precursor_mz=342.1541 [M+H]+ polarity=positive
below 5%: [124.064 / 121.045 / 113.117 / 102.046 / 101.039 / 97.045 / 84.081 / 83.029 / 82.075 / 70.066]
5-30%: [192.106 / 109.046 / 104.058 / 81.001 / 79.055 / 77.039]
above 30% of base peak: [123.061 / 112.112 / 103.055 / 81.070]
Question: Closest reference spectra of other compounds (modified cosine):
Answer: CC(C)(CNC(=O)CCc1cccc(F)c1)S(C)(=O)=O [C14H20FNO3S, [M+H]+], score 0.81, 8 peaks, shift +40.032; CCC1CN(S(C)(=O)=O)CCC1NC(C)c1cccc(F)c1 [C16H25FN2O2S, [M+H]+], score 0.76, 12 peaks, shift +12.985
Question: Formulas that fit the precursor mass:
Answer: C11H24ClN5O5 (+0.7 ppm), C17H24FNO3S (+2.1 ppm), C13H23N7S2 (+3.5 ppm), C14H23ClF3N3O (-4.0 ppm), C17H19N5O3 (-5.8 ppm); 44 CHNOPSFCl formulas within 10 ppm
Question: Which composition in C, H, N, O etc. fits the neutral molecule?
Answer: C17H24FNO3S
Question: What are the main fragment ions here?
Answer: 123.061 C8H8F+, 112.112 C7H14N+, 103.055 C8H7+
Question: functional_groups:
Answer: amide; sulfone; benzene ring; aryl fluoride
Question: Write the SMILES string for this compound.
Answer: CN(C(=O)CCc1cccc(F)c1)C1CCCCC1S(C)(=O)=O
Question: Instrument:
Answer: Bruker timsTOF Pro 2
Question: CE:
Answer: 60 eV
Question: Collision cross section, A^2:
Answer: 172.6
